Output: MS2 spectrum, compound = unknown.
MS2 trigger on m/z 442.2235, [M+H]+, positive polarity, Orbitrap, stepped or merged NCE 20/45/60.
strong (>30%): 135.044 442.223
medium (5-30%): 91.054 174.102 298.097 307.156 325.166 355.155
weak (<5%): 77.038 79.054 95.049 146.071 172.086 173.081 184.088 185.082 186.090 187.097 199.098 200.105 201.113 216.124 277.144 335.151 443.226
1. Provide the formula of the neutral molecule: C26H27N5O2
2. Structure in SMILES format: COc1ccccc1C(=O)N1CCCC2(C1)Nc1cccnc1N=C2NCc1ccccc1
